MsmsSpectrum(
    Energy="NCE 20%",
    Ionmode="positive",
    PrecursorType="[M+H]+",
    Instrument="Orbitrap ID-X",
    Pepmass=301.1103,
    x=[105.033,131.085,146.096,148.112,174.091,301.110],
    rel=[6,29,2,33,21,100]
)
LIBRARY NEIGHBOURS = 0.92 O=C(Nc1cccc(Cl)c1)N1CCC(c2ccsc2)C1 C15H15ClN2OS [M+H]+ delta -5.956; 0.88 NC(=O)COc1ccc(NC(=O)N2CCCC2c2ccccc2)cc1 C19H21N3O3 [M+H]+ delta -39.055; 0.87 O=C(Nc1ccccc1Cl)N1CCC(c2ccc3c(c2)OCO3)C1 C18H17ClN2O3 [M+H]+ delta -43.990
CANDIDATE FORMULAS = C17H17ClN2O (+0.3 ppm), C9H19Cl2FN6 (-0.7 ppm), C16H17N2O2P (+0.9 ppm), C8H21N4O4PS (+3.0 ppm), C14H18ClFN2O2 (-3.5 ppm); 19 CHNOPSFCl formulas within 5 ppm
FORMULA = C17H17ClN2O
GROUPS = urea, benzene ring, pyrrolidine, aryl chloride
SMILES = O=C(Nc1ccc(Cl)cc1)N1CCC(c2ccccc2)C1
NAME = N-(4-chlorophenyl)-3-phenylpyrrolidine-1-carboxamide
